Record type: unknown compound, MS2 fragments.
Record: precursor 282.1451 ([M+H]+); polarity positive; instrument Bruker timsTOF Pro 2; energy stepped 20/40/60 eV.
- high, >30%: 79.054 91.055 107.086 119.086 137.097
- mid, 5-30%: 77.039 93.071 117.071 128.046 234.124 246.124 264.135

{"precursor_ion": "C13H20N3O4+", "formula": "C13H19N3O4", "rdbe": "6", "smiles": "Cc1nc(C(=O)NCC2CCC3(CCOCC3)O2)no1"}
